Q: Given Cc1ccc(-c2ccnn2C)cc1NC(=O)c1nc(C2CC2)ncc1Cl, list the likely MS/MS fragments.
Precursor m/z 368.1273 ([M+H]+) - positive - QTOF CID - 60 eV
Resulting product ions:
strong (>30%): 172.0640 214.0983 [C12H12N3O+]
medium (5-30%): 104.0504 [C7H6N+] 127.0064 [C5H4ClN2+] 130.0664 131.0731 144.0688 144.0817 155.0377 [C7H8ClN2+] 158.0483 159.0922 [C10H11N2+] 170.0733 171.0680 187.0873 198.0674 199.0745
